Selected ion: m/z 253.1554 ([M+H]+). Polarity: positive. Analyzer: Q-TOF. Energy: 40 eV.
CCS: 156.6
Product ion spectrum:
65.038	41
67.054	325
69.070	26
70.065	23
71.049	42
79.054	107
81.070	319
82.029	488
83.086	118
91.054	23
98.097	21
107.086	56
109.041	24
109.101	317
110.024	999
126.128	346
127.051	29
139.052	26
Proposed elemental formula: C13H20N2O3
Groups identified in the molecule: amide
Inferred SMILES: CC(C)C1OCCC1CNC(=O)Cc1ccon1
Proper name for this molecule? 2-(1,2-oxazol-3-yl)-N-{[(2R,3R)-2-(propan-2-yl)oxolan-3-yl]methyl}acetamide
